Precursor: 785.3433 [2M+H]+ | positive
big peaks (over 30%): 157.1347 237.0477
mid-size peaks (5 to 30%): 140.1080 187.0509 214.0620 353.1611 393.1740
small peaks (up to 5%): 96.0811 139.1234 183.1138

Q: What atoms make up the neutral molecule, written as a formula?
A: C19H22F2N4O3
Q: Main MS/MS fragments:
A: 353.1611 C19H21N4O3+; 157.1347 C8H17N2O+; 140.1080 C8H14NO+
Q: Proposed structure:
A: NC(=O)CCC1CCCN(C(=O)c2c[nH]nc2-c2cccc(OC(F)F)c2)C1
Q: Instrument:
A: Bruker timsTOF Pro 2
Q: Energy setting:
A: 60 eV
Q: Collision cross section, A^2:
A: 250.6
